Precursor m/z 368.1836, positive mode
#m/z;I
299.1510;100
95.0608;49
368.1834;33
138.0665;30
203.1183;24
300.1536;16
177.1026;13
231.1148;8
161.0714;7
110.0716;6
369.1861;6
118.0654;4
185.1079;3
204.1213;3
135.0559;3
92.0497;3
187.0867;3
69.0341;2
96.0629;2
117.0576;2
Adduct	[M+H]+
Neutral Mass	367.1757
Formula	C18H21N7O2
Rdbe	12
Smiles	c1cnn(C(C)C(=O)Nc2cccc(NC(=O)CCCn3cncn3)c2)c1
Instrument	Bruker timsTOF Pro 2
Collision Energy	stepped 20/40/60 eV
Ccs	183.1
